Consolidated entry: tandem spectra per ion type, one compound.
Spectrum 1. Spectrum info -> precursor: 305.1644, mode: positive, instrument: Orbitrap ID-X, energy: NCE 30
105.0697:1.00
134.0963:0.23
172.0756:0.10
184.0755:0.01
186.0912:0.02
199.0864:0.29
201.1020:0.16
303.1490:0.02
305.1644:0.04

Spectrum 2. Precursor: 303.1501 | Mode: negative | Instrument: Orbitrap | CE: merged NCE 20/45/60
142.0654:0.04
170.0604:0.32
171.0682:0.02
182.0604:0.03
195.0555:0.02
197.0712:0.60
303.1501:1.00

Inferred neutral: 304.1571 from 305.1644 as [M+H]+, 304.1574 from 303.1501 as [M-H]-
formula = C20H20N2O
fragments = from the [M-H]- precursor, 197.0712 C12H9N2O-; 182.0604 C12H8NO-; 170.0604 C11H8NO-; 142.0654 C10H8N-
smiles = Cc1ccc(CN2CCc3[nH]c4ccccc4c(=O)c3C2)cc1
